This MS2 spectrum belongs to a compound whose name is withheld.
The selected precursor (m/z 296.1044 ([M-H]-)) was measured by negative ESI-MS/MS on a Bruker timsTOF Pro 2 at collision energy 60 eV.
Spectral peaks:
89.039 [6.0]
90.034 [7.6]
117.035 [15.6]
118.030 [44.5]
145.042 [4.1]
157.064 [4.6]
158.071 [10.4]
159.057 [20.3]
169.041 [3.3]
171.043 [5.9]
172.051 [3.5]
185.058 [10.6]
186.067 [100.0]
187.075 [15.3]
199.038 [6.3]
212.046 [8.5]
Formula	C16H15N3O3
Name	N-[3-(3-methoxyphenyl)-1-methyl-1H-pyrazol-5-yl]furan-3-carboxamide
Smiles	COc1cccc(-c2cc(NC(=O)c3ccoc3)n(C)n2)c1
